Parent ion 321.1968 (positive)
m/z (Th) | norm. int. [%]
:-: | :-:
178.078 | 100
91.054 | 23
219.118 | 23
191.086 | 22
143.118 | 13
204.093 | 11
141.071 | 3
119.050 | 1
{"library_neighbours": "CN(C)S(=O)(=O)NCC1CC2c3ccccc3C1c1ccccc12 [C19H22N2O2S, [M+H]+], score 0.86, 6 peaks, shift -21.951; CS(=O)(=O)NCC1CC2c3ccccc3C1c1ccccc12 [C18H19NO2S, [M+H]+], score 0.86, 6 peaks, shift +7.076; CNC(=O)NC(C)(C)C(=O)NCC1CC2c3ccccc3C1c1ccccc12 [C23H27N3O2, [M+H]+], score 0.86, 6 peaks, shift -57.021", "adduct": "[M+H]+", "formula": "C21H24N2O", "diagnostic_ions": "91.054 = benzyl/tropylium", "smiles": "CCCNC(=O)NCC1CC2c3ccccc3C1c1ccccc12", "instrument": "Bruker timsTOF Pro 2", "collision_energy": "40 eV", "ccs": "179.4"}
